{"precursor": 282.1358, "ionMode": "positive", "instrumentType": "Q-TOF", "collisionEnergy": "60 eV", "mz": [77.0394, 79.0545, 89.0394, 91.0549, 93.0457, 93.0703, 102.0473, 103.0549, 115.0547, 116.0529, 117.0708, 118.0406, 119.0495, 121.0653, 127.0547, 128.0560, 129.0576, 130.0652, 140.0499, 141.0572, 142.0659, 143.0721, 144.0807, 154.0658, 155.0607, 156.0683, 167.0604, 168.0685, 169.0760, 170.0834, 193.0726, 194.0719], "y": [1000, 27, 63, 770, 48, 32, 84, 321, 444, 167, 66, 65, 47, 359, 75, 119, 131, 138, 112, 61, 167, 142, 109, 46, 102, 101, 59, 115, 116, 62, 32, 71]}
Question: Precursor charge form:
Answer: [M+H]+
Question: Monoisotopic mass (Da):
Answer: 281.1277
Question: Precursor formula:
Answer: C15H16N5O+
Question: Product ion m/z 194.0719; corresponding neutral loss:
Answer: C3H8N2O
Question: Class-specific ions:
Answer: 91.0549 = benzyl/tropylium; 77.0394 = phenyl
Question: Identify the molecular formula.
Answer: C15H15N5O
Question: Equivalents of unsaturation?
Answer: 11
Question: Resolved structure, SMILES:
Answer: OCc1cccc(CNc2cncc(-n3cccn3)n2)c1
